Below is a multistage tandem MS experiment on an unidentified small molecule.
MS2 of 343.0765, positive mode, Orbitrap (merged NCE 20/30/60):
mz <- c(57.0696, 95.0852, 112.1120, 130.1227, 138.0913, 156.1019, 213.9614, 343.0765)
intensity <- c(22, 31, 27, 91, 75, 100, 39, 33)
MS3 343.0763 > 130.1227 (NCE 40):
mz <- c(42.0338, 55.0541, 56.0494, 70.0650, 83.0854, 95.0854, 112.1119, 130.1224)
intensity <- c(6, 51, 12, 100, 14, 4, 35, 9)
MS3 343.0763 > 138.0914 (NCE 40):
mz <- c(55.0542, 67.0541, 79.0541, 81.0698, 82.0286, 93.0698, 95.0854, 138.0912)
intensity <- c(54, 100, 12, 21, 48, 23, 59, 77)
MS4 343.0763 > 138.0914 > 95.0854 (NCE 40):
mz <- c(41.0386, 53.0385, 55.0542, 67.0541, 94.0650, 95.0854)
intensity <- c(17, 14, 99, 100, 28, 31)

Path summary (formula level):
C13H20BrN4O2+ -(C6H4BrN3O)-> C7H16NO+
C13H20BrN4O2+ -(C5H8BrN3O)-> C8H12NO+ -(CHNO)-> C7H11+
ADDUCT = [M+H]+
FORMULA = C13H19BrN4O2
SMILES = CC1(C)CN(C(=O)NCc2ncc(Br)cn2)CCC1O
